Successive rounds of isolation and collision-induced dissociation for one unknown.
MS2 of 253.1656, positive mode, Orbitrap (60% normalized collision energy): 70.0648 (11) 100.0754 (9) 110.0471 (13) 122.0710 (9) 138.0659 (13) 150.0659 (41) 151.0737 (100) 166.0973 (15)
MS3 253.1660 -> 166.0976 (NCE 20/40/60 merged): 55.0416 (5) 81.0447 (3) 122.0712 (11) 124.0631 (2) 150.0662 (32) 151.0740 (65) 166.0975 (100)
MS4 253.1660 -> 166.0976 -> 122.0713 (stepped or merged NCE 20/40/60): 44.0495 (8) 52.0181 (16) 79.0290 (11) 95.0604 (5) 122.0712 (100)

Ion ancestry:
C12H21N4O2+ -(C4H9NO)-> C8H12N3O+ -(C2H4O)-> C6H8N3+
How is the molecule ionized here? [M+H]+
Predicted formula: C12H20N4O2
Propose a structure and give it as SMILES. COc1c(C)ncnc1N1CCN(CCO)CC1
